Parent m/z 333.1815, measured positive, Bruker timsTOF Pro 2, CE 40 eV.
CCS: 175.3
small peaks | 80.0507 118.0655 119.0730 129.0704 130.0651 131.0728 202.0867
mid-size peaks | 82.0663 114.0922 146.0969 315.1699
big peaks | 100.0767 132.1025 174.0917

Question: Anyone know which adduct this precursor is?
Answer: [M+H]+
Question: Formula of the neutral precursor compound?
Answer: C18H24N2O4
Question: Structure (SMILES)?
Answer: COC1CC(CO)N(C(=O)Cc2cccc(N3CCCC3=O)c2)C1
